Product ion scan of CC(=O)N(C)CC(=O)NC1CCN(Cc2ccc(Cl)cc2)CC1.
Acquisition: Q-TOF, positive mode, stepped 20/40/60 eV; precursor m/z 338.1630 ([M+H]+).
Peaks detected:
86.0610/11 <C4H8NO+>
89.0394/4 <C7H5+>
99.0005/2
114.0557/33 <C5H8NO2+>
125.0160/82 <C7H6Cl+>
208.0898/15 <C12H15ClN+>
225.1163/7 <C12H18ClN2+>
296.1536/9 <C15H23ClN3O+>
338.1636/100 <C17H25ClN3O2+>
CCS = 179.7
